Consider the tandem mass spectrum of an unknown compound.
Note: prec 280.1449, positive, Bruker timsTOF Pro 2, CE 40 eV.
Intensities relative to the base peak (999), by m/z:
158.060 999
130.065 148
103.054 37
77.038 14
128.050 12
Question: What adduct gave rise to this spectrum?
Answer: [M+H]+
Question: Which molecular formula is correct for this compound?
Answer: C17H17N3O
Question: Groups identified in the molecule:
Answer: amide; benzene ring; pyridine; indole
Question: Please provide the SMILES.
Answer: CC(NC(=O)c1cn(C)c2ccccc12)c1ccccn1
